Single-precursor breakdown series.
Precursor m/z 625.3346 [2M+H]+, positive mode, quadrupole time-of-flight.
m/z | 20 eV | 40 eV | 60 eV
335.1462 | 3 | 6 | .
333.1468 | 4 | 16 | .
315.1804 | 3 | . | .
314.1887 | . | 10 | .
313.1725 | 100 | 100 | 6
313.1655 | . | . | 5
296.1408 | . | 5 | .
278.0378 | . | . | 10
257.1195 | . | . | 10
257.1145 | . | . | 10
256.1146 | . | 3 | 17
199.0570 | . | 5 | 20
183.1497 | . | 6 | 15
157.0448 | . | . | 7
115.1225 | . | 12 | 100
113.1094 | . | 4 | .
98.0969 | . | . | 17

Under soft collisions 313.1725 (C16H23F2N2O2+) leads; under hard collisions 115.1225 (C6H15N2+) leads.
formula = C16H22F2N2O2
smiles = CC1CN(C(=O)CCCOc2ccc(F)cc2F)CC(C)N1
